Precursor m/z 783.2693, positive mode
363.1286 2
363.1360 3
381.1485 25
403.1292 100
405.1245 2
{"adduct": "[2M+Na]+", "formula": "C18H24N2O5S", "instrument": "Bruker timsTOF Pro 2", "collision_energy": "40 eV", "ccs": "250.2"}
